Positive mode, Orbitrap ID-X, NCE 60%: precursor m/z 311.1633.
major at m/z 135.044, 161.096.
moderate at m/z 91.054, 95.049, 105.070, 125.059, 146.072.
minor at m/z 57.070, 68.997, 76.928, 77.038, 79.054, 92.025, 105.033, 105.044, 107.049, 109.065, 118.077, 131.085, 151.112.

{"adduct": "[M+H]+", "formula": "C20H22O3", "class": "Linear 1,3-diarylpropanoids / Chalcones and dihydrochalcones", "smiles": "COc1ccc(C(=O)CC(=O)c2ccc(C(C)(C)C)cc2)cc1", "name": "Avobenzone"}
